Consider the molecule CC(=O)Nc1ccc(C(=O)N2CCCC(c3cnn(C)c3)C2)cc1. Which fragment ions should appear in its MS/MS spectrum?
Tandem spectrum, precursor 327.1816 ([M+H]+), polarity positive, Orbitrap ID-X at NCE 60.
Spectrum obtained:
strong, 30-100%: 120.0441 [C7H6NO+]. medium, 5-30%: 162.0550 [C9H8NO2+],121.0282. weak, 0-5%: 95.0601 [C5H7N2+],92.0492 [C6H6N+].
